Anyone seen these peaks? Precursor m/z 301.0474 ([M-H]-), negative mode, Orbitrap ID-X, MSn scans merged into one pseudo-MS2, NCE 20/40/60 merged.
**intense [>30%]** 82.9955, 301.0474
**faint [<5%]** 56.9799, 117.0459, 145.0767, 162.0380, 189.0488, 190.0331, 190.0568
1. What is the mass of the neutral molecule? 302.0548
2. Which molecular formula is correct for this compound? C15H14N2OS2
3. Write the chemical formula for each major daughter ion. 189.0488 C10H9N2S-; 82.9955 C4H3S-
4. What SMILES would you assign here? N#Cc1c(NC(=O)c2cccs2)sc2c1CCCCC2
